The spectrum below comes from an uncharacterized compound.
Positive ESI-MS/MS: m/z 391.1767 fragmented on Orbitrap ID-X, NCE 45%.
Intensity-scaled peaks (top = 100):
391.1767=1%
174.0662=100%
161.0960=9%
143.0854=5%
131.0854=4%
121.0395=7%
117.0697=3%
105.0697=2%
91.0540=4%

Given [M+H]+, one obtains M = 391.1767 - 1.0073 = 390.1694 Da.
Candidate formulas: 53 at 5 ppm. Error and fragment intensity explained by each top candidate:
C22H22N4O3 +0.6 ppm, 100%
C15H22N10OS -1.2 ppm, 100%
C12H20F2N10O3 +1.6 ppm, 100%
C19H23FN4O4 -2.3 ppm, 100%
C17H23ClN8O +2.8 ppm, 100%
Rather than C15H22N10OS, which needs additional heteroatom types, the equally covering C22H22N4O3 is selected (+0.6 ppm, RDBE 14).
Explained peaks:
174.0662 C9H8N3O+, loss of C13H15NO2
161.0960 C11H13O+, loss of C11H10N4O2
143.0854 C11H11+, loss of C11H12N4O3
131.0854 C10H11+, loss of C12H12N4O3
91.0540 C7H7+, loss of C15H16N4O3
Here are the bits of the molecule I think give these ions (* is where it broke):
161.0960 *C1(c2ccccc2)CCOCC1
The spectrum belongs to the C22H22N4O3 compound n1oc(C2CN(C(=O)C3(c4ccccc4)CCOCC3)C2)nc1-c1ccncc1.
